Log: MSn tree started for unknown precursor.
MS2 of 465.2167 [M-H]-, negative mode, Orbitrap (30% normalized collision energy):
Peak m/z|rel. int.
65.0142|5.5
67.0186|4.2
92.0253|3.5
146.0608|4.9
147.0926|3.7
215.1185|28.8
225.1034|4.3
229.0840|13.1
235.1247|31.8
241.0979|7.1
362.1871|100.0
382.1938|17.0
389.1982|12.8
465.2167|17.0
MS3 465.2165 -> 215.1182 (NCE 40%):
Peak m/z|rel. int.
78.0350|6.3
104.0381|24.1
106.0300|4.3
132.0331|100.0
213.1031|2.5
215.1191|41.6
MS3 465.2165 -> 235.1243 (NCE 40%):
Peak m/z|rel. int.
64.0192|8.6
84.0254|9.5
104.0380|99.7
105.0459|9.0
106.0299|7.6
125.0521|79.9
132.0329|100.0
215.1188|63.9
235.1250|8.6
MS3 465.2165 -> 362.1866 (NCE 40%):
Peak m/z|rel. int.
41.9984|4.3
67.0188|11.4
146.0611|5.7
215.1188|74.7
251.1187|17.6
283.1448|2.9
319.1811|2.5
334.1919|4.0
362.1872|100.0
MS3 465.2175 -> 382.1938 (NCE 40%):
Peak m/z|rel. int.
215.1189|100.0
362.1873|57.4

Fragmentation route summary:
C23H26FN8O2- -(C7H11FN6O2)-> C16H15N2-
1. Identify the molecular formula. C23H27FN8O2
2. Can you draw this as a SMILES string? n1c(N2CCC(C(=O)Nc3ccc(F)c(NC(=O)C4CCCCC4)c3)CC2)ccc2nnnn12
